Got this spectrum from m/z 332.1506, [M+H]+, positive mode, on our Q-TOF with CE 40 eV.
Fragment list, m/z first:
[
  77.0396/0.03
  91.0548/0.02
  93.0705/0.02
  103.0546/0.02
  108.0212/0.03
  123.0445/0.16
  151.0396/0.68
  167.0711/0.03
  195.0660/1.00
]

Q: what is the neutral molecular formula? C18H21NO5
Top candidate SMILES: COc1ccc(C(=O)N2CCCC2c2ccco2)cc1OCCO
